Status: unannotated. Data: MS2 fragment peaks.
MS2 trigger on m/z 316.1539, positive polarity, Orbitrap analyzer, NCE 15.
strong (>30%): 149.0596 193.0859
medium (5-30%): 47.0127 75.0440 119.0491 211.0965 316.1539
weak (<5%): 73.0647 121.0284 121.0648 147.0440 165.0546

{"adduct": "[M+H]+", "formula": "C18H21NO4", "smiles": "CCOCCOc1ccccc1C(=O)Nc1ccccc1OC"}
